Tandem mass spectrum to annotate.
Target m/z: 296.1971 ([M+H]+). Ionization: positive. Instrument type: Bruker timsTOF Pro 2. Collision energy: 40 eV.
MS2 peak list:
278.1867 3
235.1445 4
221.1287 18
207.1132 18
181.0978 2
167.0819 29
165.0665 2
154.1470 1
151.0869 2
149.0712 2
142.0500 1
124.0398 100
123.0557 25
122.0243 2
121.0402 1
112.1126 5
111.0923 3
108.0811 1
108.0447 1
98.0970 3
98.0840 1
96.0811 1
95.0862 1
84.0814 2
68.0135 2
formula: C15H25N3O3
groups: amide, alcohol, tertiary amine, piperazine
smiles: CCc1ocnc1C(=O)N1CCN(CC(C)(C)O)CC1C
